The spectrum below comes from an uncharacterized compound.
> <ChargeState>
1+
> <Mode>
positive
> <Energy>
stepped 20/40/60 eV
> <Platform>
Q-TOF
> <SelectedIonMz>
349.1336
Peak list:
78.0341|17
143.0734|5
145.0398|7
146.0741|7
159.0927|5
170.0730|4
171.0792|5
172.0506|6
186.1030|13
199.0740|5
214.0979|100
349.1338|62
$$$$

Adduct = [M+H]+
Neutral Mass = 348.1256
Fragments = 214.0979 C12H12N3O+, 186.1030 C11H12N3+, 78.0341 C5H4N+
Formula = C16H20N4O3S
Rdbe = 9
Groups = amide, pyridine, pyrazole
Smiles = CC(C)c1c(C(=O)NC2CCS(=O)(=O)C2)cnn1-c1ccccn1
